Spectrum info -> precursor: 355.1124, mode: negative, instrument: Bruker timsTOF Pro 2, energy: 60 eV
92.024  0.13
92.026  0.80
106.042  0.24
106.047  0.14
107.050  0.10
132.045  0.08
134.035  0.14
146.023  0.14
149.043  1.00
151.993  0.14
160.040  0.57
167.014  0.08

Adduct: [M-H]-
Formula: C19H20N2O3S
Fragments: 160.040 C9H6NO2-; 146.023 C8H4NO2-; 134.035 C8H6O2-; 106.042 C7H6O-; 92.026 C6H4O-
Groups: amide, methoxy, thioether, benzene ring
Name: N-benzyl-3-(4-methoxybenzoyl)-1,3-thiazolidine-4-carboxamide
Smiles: C(=O)(c1ccc(OC)cc1)N1CSCC1C(=O)NCc1ccccc1
